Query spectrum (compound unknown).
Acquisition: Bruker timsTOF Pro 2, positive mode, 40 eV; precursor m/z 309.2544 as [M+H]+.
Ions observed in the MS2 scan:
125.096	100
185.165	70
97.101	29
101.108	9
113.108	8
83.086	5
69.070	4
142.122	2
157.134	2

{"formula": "C18H32N2O2", "smiles": "CC1(C)C(C(=O)N2CCCN(C3CCOCC3)CC2)C1(C)C"}
